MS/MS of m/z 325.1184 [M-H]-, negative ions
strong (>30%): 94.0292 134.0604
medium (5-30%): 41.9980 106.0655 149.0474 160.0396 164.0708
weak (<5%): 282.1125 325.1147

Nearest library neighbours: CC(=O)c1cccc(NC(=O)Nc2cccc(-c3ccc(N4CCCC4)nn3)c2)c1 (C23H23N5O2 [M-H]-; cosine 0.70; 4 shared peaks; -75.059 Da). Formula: C18H18N2O4. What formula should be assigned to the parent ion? C18H17N2O4-. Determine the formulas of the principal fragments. 134.0604 C8H8NO-, 94.0292 C5H4NO-, 41.9980 CNO-. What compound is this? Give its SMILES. COc1cc(=O)n2c(c1C(=O)Nc1ccc(C(C)=O)cc1)CCC2. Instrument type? Orbitrap ID-X. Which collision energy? NCE 45.
